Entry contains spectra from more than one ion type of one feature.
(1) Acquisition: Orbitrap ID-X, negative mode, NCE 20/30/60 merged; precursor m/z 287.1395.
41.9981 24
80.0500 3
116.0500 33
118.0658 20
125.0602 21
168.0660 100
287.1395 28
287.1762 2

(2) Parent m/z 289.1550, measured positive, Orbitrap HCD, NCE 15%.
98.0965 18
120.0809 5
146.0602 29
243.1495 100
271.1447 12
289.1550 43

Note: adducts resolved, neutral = 288.1468 from 287.1395 as [M-H]-; 288.1477 from 289.1550 as [M+H]+.
What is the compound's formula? C16H20N2O3
Q: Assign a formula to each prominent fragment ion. from the [M-H]- precursor, 168.0660 C8H10NO3-; 125.0602 C7H9O2-; 118.0658 C8H8N-; 116.0500 C8H6N-; 41.9981 CNO-
Which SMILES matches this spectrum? O=C(NC1(C(=O)O)CCCCC1)N1CCc2ccccc21
